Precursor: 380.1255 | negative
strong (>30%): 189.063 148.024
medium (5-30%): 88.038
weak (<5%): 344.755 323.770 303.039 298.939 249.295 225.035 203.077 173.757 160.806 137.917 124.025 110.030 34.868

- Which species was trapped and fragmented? [M-H]-
- So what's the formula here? C15H22F3N3O3S
- Fragmentation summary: 189.063 C8H8F3N2-
- How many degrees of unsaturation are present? 5
- Structure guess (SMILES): O=S(=O)(CC1CCCCO1)NCC1CCc2nc(C(F)(F)F)cn2C1
- MS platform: Bruker timsTOF Pro 2
- CE: 60 eV
- CCS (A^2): 195.9
